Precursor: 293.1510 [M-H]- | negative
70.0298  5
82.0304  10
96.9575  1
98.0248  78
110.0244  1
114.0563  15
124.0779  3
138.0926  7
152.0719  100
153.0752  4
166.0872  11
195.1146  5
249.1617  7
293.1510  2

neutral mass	294.1580
candidate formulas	C15H22N2O4 (+1.1 ppm), C8H22N8O2S (-1.2 ppm), C9H23N6O3P (+4.6 ppm), C14H25F2O2P (+7.7 ppm); 21 CHNOPSFCl formulas within 10 ppm
formula	C15H22N2O4
precursor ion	C15H21N2O4-
fragments	152.0719 C8H10NO2-; 114.0563 C5H8NO2-; 98.0248 C4H4NO2-
smiles	C1CC(C(=O)O)CN1C(=O)C1CC(=O)N(C2CCCC2)C1
name	1-(1-cyclopentyl-5-oxopyrrolidine-3-carbonyl)pyrrolidine-3-carboxylic acid
instrument	Bruker timsTOF Pro 2
collision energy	40 eV
ccs	181.4
